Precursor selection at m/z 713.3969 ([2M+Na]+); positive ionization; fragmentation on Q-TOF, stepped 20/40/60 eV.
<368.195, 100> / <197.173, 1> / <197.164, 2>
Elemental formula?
C19H27N3O3
Give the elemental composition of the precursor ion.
C38H54N6NaO6+
Annotated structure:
COc1cc(C#N)ccc1OCCCC(=O)N1CC(C)C(N(C)C)C1
